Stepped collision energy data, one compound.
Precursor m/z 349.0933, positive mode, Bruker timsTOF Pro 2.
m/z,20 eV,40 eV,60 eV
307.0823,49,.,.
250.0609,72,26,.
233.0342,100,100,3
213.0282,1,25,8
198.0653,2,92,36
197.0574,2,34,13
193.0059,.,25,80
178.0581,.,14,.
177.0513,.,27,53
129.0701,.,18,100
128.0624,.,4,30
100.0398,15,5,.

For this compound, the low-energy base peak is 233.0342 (C11H9ClF3+) and the high-energy base peak is 129.0701 (C10H9+).
- Which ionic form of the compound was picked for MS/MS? [M+H]+
- what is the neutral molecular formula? C15H16ClF3N2O2
- Structure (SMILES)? CC(=O)NCC(=O)NCC1(c2cc(C(F)(F)F)ccc2Cl)CC1
